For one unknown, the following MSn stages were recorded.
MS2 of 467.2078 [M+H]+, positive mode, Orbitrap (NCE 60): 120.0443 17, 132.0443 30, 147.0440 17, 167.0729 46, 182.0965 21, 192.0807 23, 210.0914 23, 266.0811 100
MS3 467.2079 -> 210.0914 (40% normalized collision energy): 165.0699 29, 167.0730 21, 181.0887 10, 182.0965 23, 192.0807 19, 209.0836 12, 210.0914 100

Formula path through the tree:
C28H27N4O3+ -(C14H15N3O2)-> C14H12NO+
Question: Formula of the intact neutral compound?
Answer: C28H26N4O3
Question: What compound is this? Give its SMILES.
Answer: c1ccc(NC(=O)C2Cc3ccccc3O2)cc1C(=O)N1CCC(c2c[nH]c3ncccc23)CC1
